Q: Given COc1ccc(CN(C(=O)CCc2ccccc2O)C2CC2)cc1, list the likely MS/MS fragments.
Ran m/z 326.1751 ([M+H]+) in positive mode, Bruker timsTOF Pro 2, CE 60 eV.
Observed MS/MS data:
121.065  1000, 91.055  143, 77.040  137, 78.047  107, 106.042  35, 107.050  21.
Ion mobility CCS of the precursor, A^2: 179.2
